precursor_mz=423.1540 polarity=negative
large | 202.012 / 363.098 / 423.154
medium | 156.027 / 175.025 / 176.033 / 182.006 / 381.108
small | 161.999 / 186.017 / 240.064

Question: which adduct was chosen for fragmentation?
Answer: [M-H]-
Question: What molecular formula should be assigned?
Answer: C21H23F3N2O4
Question: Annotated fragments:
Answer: 363.098 C18H14F3N2O3-, 202.012 C8H3F3NO2-, 176.033 C7H5F3NO-
Question: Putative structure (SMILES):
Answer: CCCOc1ccc(C(F)(F)F)cc1NC(=O)C1CCN(C(=O)c2ccco2)CC1
Question: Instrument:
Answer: Bruker timsTOF Pro 2
Question: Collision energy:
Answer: stepped 20/40/60 eV
Question: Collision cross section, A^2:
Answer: 203.1
